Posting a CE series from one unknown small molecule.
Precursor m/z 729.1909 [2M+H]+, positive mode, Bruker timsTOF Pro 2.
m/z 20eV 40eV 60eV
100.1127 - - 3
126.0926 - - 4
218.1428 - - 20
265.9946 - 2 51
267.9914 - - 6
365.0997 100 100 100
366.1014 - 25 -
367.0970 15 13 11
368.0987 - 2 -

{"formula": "C17H20N2O3S2", "smiles": "CC1CCCN(C(=O)c2ccc(NS(=O)(=O)c3cccs3)cc2)C1"}
